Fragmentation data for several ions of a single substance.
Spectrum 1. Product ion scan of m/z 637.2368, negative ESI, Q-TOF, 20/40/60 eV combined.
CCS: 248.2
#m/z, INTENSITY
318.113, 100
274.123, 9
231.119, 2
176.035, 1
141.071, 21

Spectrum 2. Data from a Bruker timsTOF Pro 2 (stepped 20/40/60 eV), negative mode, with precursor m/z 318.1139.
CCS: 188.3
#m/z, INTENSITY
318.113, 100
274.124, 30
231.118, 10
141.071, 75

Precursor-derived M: 319.1220 from 637.2368 as [2M-H]-, 319.1212 from 318.1139 as [M-H]-.
- Determine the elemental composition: C20H17NO3
- Fragmentation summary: from the [2M-H]- precursor, 318.113 C20H16NO3-; 274.123 C19H16NO-; 141.071 C11H9-
- Structure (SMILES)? C(=O)(Cc1cccc2ccccc12)NCc1ccc(C(=O)O)cc1
